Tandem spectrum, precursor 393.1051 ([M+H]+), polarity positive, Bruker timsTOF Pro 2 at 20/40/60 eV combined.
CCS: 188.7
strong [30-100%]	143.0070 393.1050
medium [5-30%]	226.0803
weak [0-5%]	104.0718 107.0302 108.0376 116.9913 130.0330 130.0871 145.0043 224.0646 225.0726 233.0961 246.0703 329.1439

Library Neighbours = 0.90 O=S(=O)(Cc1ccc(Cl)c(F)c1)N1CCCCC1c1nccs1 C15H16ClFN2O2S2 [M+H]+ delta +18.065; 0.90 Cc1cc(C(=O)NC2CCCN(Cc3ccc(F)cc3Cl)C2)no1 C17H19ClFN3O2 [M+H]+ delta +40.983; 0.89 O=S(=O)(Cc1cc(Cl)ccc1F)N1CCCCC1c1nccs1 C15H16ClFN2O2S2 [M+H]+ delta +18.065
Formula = C16H22ClFN2O4S
Smiles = CCN(CC(=O)O)C1CCN(S(=O)(=O)Cc2ccc(F)c(Cl)c2)CC1
